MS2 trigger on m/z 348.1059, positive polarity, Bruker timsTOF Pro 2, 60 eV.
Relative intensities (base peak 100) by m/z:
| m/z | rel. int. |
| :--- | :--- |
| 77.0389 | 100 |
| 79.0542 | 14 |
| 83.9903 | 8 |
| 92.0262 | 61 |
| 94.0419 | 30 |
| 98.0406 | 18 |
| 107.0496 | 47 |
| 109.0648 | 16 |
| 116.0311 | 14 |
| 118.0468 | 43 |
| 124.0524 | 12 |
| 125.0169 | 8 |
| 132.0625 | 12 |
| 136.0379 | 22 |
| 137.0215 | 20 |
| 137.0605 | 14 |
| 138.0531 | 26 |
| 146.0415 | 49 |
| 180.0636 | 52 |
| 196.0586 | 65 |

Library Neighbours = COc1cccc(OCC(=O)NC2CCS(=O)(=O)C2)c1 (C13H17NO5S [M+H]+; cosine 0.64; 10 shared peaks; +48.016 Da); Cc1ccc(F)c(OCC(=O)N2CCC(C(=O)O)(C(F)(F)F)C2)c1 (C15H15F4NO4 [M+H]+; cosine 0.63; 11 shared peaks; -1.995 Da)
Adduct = [M+H]+
Neutral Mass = 347.0981
Formula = C15H16F3NO5
Diagnostic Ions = 77.0389 = phenyl
Smiles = COc1cccc(OCC(=O)N2CCC(C(=O)O)(C(F)(F)F)C2)c1
